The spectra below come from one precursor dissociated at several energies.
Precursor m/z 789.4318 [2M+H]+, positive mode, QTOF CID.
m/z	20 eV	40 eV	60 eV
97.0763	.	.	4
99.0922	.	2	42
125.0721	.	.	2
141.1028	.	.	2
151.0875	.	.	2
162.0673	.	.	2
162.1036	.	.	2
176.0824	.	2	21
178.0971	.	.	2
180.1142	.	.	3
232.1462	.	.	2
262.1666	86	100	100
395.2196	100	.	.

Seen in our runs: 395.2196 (C21H27N6O2+) tops the low-energy scan, 262.1666 (C13H20N5O+) tops the high-energy scan.
fragments	395.2196 C21H27N6O2+, 262.1666 C13H20N5O+, 176.0824 C9H10N3O+, 99.0922 C5H11N2+
formula	C21H26N6O2
smiles	Cc1cccc(NC(=O)N2CCN(Cc3cc(-c4cnn(C)c4C)no3)CC2)c1
